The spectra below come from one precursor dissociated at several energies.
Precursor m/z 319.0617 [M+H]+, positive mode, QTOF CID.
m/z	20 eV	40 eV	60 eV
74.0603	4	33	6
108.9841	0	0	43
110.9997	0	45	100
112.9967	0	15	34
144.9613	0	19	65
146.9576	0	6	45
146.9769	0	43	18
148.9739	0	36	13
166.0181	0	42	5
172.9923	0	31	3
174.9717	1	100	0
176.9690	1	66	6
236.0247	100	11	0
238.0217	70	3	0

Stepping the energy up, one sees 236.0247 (C9H12Cl2NO2+) lose its lead to 110.9997 (C6H4Cl+).
FORMULA	C13H16Cl2N2O3
SMILES	C=CCNC(=O)NCC(O)COc1cccc(Cl)c1Cl
